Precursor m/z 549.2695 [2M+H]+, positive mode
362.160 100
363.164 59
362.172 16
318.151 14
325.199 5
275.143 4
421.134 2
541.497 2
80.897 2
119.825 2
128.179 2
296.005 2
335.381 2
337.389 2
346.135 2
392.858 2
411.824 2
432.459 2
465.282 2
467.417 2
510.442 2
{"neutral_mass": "274.1317", "formula": "C15H18N2O3", "instrument": "Bruker timsTOF Pro 2", "collision_energy": "20 eV", "ccs": "254.9"}
